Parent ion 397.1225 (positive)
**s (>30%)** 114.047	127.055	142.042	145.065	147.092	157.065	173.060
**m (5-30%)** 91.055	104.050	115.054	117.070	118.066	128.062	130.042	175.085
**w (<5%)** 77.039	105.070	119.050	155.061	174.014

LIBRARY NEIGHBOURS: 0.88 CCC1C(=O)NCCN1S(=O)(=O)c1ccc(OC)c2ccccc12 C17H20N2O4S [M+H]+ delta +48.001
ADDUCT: [M+H]+
CANDIDATE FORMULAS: C16H15F3N6O3 (-1.4 ppm), C21H20N2O4S (+2.1 ppm), C12H17N10O4P (-5.0 ppm), C10H26ClN4O8P (-6.2 ppm); 184 CHNOPSFCl formulas within 10 ppm
FORMULA: C21H20N2O4S
PRECURSOR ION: C21H21N2O4S+
FRAGMENTS: 157.065 C11H9O+, 145.065 C10H9O+, 127.055 C10H7+
DIAGNOSTIC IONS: 91.055 = benzyl/tropylium
SMILES: COc1ccc(S(=O)(=O)N2CCNC(=O)C2c2ccccc2)c2ccccc12
INSTRUMENT: Bruker timsTOF Pro 2
COLLISION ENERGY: 60 eV
CCS: 188.6
